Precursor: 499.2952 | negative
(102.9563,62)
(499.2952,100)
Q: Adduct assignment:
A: [M+Cl]-
Q: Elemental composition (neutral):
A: C27H40N6O
Q: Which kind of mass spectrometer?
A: Orbitrap ID-X
Q: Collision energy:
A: NCE 15
